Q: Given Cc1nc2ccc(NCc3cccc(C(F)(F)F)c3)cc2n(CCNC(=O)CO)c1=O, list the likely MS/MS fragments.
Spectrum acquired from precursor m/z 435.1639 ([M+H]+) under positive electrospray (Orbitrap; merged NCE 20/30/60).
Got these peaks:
(175.0741,100%) [C9H9N3O+] | (102.0547,96%) [C4H8NO2+] | (334.1162,37%) [C17H15F3N3O+] | (201.0897,31%) | (276.1219,26%) | (435.1638,23%) [C21H22F3N4O3+] | (147.0791,23%) [C8H9N3+] | (159.0417,21%) [C8H6F3+] | (360.1314,17%) [C19H17F3N3O+] | (173.0949,12%) [C10H11N3+] | (44.0496,10%) [C2H6N+] | (148.0631,8%)
